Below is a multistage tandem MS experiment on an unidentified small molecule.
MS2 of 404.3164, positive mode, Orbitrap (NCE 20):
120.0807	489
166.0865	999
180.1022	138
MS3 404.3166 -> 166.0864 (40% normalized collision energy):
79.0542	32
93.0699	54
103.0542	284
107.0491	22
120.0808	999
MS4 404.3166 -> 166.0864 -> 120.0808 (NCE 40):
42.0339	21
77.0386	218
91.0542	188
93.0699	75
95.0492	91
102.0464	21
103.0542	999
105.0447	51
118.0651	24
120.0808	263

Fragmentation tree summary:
C25H42NO3+ -(C16H30O)-> C9H12NO2+ -(CH2O2)-> C8H10N+
By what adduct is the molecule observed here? [M+H]+. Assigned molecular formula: C25H41NO3. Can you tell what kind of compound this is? Organic acids and derivatives > Carboxylic acids and derivatives > Amino acids, peptides, and analogues. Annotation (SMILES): CC(C)CCCCCCCCCCCCC(=O)NC(Cc1ccccc1)C(=O)O.
